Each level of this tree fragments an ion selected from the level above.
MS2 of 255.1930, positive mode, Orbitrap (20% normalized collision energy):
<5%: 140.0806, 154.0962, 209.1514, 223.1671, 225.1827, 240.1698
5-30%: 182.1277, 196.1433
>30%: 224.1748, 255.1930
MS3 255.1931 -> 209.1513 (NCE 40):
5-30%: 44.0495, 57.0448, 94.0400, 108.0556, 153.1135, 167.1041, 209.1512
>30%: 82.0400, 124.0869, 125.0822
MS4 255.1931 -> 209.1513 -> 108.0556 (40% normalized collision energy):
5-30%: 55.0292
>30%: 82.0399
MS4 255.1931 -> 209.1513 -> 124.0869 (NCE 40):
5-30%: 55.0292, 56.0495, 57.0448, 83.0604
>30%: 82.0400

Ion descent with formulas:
C11H23N6O+ -(C2H6O)-> C9H17N6+
Question: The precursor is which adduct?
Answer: [M+H]+
Question: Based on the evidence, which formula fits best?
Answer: C11H22N6O
Question: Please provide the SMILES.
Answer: CCCNc1nc(NCCC)nc(N(C)OC)n1
